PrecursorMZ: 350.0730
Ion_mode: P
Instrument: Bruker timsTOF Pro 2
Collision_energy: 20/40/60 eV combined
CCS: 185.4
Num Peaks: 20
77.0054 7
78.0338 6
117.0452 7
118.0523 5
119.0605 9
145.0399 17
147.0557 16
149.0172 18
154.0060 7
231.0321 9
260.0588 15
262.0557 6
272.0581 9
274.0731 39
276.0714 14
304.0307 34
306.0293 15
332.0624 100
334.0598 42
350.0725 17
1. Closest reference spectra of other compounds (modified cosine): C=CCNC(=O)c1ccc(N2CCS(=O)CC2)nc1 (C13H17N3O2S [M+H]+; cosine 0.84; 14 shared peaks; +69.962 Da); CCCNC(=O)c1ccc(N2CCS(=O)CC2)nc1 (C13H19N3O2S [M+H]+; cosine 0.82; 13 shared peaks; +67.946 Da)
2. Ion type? [M+H]+
3. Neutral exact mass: 349.0652
4. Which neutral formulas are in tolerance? C16H16ClN3O2S (+1.6 ppm), C15H21Cl2NO2S (-3.7 ppm), C19H12FN3OS (-8.0 ppm), C13H12ClN7O3 (-9.4 ppm); 104 CHNOPSFCl formulas within 10 ppm
5. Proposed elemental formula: C16H16ClN3O2S
6. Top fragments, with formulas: 332.0624 C16H15ClN3OS+, 304.0307 C14H11ClN3OS+, 274.0731 C14H13ClN3O+, 149.0172 C7H5N2S+, 145.0399 C8H5N2O+
7. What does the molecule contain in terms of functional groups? amide; benzene ring; pyridine; aryl chloride
8. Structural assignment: O=C(Nc1cccc(Cl)c1)c1ccc(N2CCS(=O)CC2)nc1
